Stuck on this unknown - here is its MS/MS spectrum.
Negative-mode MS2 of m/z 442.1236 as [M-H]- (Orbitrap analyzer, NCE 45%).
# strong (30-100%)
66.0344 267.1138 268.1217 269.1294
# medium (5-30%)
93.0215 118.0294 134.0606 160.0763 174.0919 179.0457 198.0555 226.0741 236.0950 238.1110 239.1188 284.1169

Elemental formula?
C22H22FN3O4S
Top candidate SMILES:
c1[nH]c(C(=O)N(Cc2ccc(OC)cc2)C2CC2)cc1S(=O)(=O)Nc1ccccc1F
